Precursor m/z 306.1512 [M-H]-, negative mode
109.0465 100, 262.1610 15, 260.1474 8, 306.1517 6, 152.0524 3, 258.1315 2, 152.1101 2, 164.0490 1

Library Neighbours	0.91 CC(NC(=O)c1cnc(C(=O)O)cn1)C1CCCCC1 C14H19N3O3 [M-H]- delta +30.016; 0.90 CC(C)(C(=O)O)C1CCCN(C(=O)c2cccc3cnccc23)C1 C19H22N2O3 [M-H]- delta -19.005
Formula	C17H22FNO3
Fragments	262.1610 C16H21FNO-; 260.1474 C16H19FNO-; 109.0465 C7H6F-
Neutral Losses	CO2 (carbon dioxide) to 262.1610; CH2O2 (formic acid (or H2O + CO)) to 260.1474
Groups	carboxylic acid, amide, benzene ring, piperidine, aryl fluoride
Smiles	Cc1cc(C(=O)N2CCCC(C(C)(C)C(=O)O)C2)ccc1F
Instrument	Bruker timsTOF Pro 2
Collision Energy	40 eV
Ccs	172.2
